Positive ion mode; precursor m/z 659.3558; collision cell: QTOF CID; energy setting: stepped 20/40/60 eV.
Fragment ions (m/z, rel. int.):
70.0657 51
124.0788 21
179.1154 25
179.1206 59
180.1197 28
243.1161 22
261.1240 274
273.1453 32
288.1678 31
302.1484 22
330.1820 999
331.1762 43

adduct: [2M+H]+
formula: C18H23N3O3
smiles: CC(=O)Nc1c(C)ccc(NC(=O)C2CC(=O)N(C3CC3)C2)c1C
